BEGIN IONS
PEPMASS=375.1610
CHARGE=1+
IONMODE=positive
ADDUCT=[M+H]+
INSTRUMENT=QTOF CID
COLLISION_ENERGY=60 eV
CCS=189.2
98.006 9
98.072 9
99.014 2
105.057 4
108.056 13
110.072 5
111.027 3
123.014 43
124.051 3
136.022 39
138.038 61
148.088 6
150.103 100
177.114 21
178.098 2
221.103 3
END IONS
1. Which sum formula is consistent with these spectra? C17H22N6O2S
2. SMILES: Cn1ccc(N2CCCC(NC(=O)NC(c3nccs3)C3CC3)C2=O)n1
